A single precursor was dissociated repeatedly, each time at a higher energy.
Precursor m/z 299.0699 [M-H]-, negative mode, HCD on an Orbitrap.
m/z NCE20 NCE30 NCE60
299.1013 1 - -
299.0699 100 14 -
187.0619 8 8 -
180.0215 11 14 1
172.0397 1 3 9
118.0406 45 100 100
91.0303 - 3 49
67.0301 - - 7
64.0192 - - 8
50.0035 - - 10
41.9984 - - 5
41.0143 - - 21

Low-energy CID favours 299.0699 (C15H12ClN4O-), whereas high-energy CID favours 118.0406 (C6H4N3-).
1. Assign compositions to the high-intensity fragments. 180.0215 C9H7ClNO-, 118.0406 C6H4N3-
2. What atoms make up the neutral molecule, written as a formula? C15H13ClN4O
3. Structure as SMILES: CC(NC(=O)c1ccc(Cl)cc1)c1nnc2ccccn12
